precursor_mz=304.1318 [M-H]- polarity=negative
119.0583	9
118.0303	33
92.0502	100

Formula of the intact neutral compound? C15H19N3O4. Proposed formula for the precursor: C15H18N3O4-. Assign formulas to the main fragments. 118.0303 C7H4NO-; 92.0502 C6H6N-. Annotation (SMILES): O=C(O)CN1CCCCC(NC(=O)Cc2cccnc2)C1=O. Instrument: Bruker timsTOF Pro 2. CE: 60 eV. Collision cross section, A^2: 172.3.
